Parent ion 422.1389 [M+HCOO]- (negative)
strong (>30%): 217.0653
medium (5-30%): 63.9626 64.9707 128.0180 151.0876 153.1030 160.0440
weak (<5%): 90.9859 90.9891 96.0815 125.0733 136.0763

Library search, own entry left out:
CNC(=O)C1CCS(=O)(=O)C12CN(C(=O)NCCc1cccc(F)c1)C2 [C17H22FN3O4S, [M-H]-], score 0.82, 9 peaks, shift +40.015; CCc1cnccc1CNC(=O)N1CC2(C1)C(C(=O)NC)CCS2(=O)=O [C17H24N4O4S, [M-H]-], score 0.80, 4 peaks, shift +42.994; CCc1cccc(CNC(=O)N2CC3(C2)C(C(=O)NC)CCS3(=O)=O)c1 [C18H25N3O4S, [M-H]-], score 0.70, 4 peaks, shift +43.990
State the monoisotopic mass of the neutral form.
377.1409
State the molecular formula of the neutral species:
C18H23N3O4S
Fragmentation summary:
217.0653 C8H13N2O3S-, 160.0440 C6H10NO2S-, 153.1030 C8H13N2O-, 151.0876 C8H11N2O-, 128.0180 C5H6NOS-, 96.0815 C6H10N-, 64.9707 HO2S-, 63.9626 O2S-
2D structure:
CNC(=O)C1CCS(=O)(=O)C12CN(C(=O)NC1Cc3ccccc3C1)C2
Which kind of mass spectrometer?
Bruker timsTOF Pro 2
CE:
40 eV
CCS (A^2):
197.6
